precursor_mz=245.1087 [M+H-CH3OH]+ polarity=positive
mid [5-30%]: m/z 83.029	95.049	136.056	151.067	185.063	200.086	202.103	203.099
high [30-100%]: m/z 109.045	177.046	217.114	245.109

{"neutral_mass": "276.1274", "formula": "C15H17FN2O2", "fragments": "217.114 C13H14FN2+, 203.099 C12H12FN2+, 177.046 C9H6FN2O+, 151.067 C8H8FN2+, 109.045 C7H6F+", "smiles": "COCC1(Cc2nc(-c3cc(C)cc(F)c3)no2)CC1", "name": "3-(3-fluoro-5-methylphenyl)-5-{[1-(methoxymethyl)cyclopropyl]methyl}-1,2,4-oxadiazole", "instrument": "Bruker timsTOF Pro 2", "collision_energy": "20/40/60 eV combined", "ccs": "156.9"}
